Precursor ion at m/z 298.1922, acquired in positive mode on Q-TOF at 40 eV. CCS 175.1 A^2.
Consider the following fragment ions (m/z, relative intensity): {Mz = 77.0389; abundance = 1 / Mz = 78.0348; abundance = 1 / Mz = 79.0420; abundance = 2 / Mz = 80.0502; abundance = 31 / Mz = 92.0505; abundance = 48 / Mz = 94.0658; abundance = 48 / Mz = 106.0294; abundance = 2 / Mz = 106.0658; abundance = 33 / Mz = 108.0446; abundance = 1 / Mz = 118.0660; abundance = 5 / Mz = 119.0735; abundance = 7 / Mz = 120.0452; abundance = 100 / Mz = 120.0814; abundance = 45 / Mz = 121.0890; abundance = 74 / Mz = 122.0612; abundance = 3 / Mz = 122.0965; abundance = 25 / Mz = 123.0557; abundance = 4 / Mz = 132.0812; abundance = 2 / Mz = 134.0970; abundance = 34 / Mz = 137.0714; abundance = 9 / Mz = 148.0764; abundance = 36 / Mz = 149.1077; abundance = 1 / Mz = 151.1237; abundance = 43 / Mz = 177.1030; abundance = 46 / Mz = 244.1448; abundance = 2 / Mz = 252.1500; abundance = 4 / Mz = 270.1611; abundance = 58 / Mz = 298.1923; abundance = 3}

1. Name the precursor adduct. [M+H]+
2. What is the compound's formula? C18H23N3O
3. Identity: 2-cyclobutyl-N-[2-methyl-2-(pyridin-3-yl)propyl]-1H-pyrrole-3-carboxamide
4. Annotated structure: CC(C)(CNC(=O)c1cc[nH]c1C1CCC1)c1cccnc1
